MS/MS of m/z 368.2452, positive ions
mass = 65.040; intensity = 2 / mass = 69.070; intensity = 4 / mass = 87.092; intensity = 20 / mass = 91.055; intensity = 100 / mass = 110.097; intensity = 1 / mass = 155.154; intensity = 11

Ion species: [M+H]+. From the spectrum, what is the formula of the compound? C21H29N5O. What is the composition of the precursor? C21H30N5O+. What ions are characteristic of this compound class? 91.055 = benzyl/tropylium. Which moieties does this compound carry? tertiary amine, urea, benzene ring, piperazine, pyrazole. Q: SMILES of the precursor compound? Cc1cc(NC(=O)N2CCN(C3CCCC3)CC2)n(Cc2ccccc2)n1. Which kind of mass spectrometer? Bruker timsTOF Pro 2. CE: 60 eV. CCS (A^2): 186.3.
